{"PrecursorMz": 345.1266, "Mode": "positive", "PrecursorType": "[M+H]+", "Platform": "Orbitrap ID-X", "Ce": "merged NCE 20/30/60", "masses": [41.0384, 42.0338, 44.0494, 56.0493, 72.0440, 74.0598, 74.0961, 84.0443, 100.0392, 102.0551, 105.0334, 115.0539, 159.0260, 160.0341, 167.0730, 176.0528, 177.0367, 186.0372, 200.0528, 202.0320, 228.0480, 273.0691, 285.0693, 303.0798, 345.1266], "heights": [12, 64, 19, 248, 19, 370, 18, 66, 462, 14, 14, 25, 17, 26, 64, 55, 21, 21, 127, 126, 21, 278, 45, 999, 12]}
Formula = C18H20N2O3S
Smiles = CC(C)OCC1C(=O)N(c2cccc(-c3cccs3)c2)C(=O)N1C
